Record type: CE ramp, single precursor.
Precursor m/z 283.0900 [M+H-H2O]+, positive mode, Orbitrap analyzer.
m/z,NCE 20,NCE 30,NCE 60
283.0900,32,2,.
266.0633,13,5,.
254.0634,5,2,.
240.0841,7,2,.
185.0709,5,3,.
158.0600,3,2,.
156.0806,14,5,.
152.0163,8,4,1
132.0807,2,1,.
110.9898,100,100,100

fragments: 266.0633 C16H12NOS+; 156.0806 C11H10N+; 110.9898 C5H3OS+
formula: C16H16N2O2S
smiles: c1(C(O)CNC(=O)c2ccsc2)ccc2c(ccn2C)c1
